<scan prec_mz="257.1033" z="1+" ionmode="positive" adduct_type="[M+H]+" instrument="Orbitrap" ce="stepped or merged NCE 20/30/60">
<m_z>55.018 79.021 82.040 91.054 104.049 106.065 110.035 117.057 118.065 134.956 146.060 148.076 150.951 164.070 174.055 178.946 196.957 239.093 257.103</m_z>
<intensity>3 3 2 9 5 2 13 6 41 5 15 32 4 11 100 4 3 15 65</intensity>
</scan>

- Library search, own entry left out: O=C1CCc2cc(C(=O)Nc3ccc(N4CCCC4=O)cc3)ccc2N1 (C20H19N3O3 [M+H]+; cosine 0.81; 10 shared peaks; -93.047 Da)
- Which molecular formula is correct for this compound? C13H12N4O2
- functional_groups: amide, lactam, benzene ring, pyrazole
- Assigned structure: O=C1CCc2cc(C(=O)Nc3ccn[nH]3)ccc2N1
